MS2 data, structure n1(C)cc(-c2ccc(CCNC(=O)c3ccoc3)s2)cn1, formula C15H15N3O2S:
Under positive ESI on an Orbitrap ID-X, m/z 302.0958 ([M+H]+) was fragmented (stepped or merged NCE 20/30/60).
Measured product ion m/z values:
62.0183 (15)
95.0125 (42)
117.0569 (9)
123.0259 (6)
131.0726 (13)
149.0291 (10)
150.0369 (12)
163.0322 (7)
164.0526 (11)
191.0636 (100)
302.0955 (69)
